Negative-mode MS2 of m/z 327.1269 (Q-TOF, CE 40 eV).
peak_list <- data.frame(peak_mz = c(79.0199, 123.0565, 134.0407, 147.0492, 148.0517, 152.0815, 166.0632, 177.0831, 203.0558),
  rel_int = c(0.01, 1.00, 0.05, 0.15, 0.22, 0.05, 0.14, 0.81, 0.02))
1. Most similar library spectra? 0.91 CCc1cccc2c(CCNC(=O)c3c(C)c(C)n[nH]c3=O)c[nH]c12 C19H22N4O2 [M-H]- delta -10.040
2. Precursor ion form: [M-H]-
3. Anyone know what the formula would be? C17H17FN4O2
4. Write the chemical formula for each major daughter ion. 177.0831 C10H10FN2-; 148.0517 C7H6N3O-; 123.0565 C6H7N2O-
5. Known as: N-[2-(5-fluoro-1H-indol-3-yl)ethyl]-5,6-dimethyl-3-oxo-2,3-dihydropyridazine-4-carboxamide
6. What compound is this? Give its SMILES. n1[nH]c(=O)c(C(=O)NCCc2c[nH]c3ccc(F)cc23)c(C)c1C
